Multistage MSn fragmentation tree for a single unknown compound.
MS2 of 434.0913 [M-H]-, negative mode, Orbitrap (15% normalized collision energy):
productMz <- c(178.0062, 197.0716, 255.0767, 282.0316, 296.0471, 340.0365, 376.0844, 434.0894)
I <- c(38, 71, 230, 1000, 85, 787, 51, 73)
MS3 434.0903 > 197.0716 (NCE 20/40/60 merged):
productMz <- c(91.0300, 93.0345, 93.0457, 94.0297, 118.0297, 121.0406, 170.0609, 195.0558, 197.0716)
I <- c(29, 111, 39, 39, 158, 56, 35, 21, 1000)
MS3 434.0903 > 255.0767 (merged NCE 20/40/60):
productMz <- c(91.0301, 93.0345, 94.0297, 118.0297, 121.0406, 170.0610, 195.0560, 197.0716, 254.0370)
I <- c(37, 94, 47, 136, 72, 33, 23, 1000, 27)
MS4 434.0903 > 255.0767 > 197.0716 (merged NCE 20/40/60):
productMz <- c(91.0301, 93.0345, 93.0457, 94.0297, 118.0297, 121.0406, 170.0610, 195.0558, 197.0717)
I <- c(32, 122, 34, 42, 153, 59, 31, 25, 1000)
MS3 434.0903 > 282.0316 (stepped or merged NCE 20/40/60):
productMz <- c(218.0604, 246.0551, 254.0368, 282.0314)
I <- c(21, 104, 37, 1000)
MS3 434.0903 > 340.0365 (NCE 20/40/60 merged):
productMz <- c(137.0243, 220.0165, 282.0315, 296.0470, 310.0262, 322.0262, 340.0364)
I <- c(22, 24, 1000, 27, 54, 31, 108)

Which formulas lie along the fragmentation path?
C23H17ClN3O4- -(C11H8ClNO3)-> C12H9N2O-
C23H17ClN3O4- -(C9H6ClNO)-> C14H11N2O3- -(C2H2O2)-> C12H9N2O-
{"formula": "C23H18ClN3O4", "smiles": "O=C(O)COc1ccccc1C(Nc1ccccn1)c1cc(Cl)c2cccnc2c1O", "name": "Mcl1-IN-1"}
